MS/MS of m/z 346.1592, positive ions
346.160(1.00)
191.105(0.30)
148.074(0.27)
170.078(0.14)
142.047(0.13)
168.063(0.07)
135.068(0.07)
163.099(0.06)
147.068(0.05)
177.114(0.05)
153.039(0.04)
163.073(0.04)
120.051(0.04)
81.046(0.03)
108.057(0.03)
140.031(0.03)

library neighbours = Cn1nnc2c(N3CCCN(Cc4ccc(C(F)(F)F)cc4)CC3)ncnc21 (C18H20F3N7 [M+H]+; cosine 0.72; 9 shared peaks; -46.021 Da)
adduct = [M+H]+
neutral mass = 345.1514
formula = C16H17F2N7
precursor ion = C16H18F2N7+
fragments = 191.105 C8H11N6+, 170.078 C9H10F2N+, 168.063 C9H8F2N+, 153.039 C8H5F2N+, 142.047 C7H6F2N+
rdbe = 11
name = 1-(3,4-difluorophenyl)-4-{3-methyl-3H-[1,2,3]triazolo[4,5-d]pyrimidin-7-yl}-1,4-diazepane
smiles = Cn1nnc2c(N3CCCN(c4ccc(F)c(F)c4)CC3)ncnc21
instrument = Bruker timsTOF Pro 2
collision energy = 20/40/60 eV combined
ccs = 168.0
